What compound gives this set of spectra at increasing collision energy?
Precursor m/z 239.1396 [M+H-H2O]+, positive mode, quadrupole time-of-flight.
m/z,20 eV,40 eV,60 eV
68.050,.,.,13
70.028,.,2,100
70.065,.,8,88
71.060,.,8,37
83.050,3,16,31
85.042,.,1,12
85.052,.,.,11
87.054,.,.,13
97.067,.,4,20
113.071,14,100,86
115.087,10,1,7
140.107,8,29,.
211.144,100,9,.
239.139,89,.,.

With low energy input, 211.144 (C11H19N2O2+) is the prominent product ion; with high energy input, 70.028 (C3H4NO+) is.
formula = C12H20N2O4
smiles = CC1C(=O)NCCN1C(=O)CC(C)(C)CC(=O)O
name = 3,3-dimethyl-5-(2-methyl-3-oxopiperazin-1-yl)-5-oxopentanoic acid
